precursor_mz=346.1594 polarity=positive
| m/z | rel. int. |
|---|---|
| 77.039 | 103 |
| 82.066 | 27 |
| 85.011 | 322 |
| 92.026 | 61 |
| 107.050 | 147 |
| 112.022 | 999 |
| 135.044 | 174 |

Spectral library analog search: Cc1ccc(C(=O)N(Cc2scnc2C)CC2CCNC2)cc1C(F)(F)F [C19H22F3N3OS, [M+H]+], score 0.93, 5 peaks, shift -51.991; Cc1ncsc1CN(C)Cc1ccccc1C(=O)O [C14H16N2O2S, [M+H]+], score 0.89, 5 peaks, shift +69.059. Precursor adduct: [M+H]+. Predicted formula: C18H23N3O2S. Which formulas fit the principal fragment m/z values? 135.044 C8H7O2+; 112.022 C5H6NS+; 107.050 C7H7O+. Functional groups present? amide, methoxy, secondary amine, benzene ring, pyrrolidine, thiazole. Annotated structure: COc1cccc(C(=O)N(Cc2scnc2C)CC2CCNC2)c1. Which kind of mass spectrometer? Bruker timsTOF Pro 2. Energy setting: 60 eV. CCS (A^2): 183.6.
